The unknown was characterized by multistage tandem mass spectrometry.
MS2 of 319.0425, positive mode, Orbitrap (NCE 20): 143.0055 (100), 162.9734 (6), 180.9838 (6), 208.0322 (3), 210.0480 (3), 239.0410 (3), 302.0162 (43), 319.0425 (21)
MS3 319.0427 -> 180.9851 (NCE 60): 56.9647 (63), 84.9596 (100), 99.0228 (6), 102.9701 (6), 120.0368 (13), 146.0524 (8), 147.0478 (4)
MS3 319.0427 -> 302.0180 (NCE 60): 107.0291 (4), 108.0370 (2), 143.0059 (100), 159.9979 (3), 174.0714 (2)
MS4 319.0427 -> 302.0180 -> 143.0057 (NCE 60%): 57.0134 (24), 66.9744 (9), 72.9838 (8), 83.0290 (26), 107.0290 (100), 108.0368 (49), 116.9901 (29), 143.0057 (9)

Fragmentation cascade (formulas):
C11H13ClFN4O2S+ -(H3N)-> C11H10ClFN3O2S+ -(C4H5N3O2S)-> C7H5ClF+
- What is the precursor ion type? [M+H]+
- Formula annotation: C11H12ClFN4O2S
- Please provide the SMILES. NS(=O)(=O)CCc1cn(Cc2ccc(F)c(Cl)c2)nn1
